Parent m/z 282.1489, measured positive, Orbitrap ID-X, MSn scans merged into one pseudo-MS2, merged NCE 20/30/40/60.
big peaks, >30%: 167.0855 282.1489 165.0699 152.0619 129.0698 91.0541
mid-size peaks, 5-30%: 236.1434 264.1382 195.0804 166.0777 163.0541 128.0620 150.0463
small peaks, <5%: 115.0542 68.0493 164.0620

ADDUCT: [M+H]+
CANDIDATE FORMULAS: C18H19NO2 (+0.2 ppm), C8H17F2N7O2 (+1.6 ppm), C12H25Cl2N3 (-3.3 ppm); 11 CHNOPSFCl formulas within 5 ppm
FORMULA: C18H19NO2
SMILES: O=C(O)C(c1ccccc1)(c1ccccc1)C1CCNC1
NAME: (S)-2,2-diphenyl-2-(pyrrolidin-3-yl)acetic acid
